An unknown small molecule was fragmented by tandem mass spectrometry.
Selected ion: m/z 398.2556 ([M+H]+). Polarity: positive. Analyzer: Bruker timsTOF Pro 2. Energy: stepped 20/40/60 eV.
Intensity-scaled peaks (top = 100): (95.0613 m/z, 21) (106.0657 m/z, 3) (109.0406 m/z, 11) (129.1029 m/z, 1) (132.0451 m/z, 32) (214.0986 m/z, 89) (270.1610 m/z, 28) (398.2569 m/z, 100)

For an [M+H]+ ion, the uncharged species has mass 398.2556 - 1.0073 = 397.2483 Da.
Accurate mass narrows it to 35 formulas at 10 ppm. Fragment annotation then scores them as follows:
C17H34F3N5S -1.0 ppm, 98%
C22H31N5O2 +1.4 ppm, 100%
C19H32FN5O3 -1.5 ppm, 100%
C20H36N3O3P -2.8 ppm, 100%
C17H32ClN9 +3.5 ppm, 99%
Tie-break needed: C22H31N5O2 = C19H32FN5O3 on fragment coverage. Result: C22H31N5O2 (+1.4 ppm, RDBE 10).
Product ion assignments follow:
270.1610 C16H20N3O+, loss of C6H12N2O
214.0986 C12H12N3O+, loss of C10H20N2O
132.0451 C8H6NO+, loss of C14H26N4O
109.0406 C5H5N2O+, loss of C17H27N3O
95.0613 C5H7N2+, loss of C17H25N3O2
Which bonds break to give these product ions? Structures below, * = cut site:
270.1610 *Cc1ccccc1NC(=O)c1cc(C)n(C(C)(C)C)n1
214.0986 *Cc1ccccc1NC(=O)c1cc(C)n(*)n1
132.0451 *Cc1ccccc1NC(*)=O
109.0406 *C(=O)c1cc(C)n(*)n1
All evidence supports C22H31N5O2 with the connectivity Cc1cc(C(=O)Nc2ccccc2CN2CCCC(C(N)=O)C2)nn1C(C)(C)C.
Spatial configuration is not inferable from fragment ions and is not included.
